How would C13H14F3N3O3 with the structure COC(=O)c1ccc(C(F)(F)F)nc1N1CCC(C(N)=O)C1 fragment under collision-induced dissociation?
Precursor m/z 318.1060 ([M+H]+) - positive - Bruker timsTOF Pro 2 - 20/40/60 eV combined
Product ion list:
M/Z | abundance
146.0239 | 10
171.0563 | 9
173.0519 | 6
191.0440 | 17
193.0583 | 13
199.0486 | 6
203.0435 | 17
205.0583 | 10
213.0639 | 8
221.0531 | 11
223.0487 | 53
241.0595 | 56
243.0752 | 10
269.0543 | 100
273.0857 | 8
286.0803 | 47
301.0804 | 14
318.1071 | 43
Collision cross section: 164.7
